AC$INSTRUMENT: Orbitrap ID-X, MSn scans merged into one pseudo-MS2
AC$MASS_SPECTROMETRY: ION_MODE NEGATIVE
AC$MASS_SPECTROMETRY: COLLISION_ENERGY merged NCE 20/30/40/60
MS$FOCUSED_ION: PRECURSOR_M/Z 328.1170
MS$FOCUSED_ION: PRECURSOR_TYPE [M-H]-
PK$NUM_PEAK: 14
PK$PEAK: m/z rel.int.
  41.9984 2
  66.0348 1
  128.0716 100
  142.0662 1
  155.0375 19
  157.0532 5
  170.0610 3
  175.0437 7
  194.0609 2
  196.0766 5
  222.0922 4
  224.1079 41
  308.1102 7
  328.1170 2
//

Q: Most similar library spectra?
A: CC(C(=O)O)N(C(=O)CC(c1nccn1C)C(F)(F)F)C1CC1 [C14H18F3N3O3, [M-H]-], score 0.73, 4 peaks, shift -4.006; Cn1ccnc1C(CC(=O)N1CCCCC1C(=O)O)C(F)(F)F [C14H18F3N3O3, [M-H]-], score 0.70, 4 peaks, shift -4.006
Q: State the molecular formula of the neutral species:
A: C16H18F3NO3
Q: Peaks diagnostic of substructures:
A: 41.9984 = cyanate
Q: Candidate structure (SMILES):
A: O=C(O)C1CCCN(C(=O)CC(c2ccccc2)C(F)(F)F)C1
